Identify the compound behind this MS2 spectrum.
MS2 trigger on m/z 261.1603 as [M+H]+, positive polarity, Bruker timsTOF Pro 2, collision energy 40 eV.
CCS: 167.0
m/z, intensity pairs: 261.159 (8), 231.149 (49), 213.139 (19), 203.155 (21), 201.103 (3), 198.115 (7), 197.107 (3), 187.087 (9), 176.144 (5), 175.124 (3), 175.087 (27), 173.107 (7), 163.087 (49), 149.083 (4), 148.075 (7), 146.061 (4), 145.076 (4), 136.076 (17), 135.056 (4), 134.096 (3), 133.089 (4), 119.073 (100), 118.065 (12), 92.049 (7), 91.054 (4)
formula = C15H20N2O2
smiles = CCC1(CNC(=O)c2ccnc(C3CC3)c2)COC1
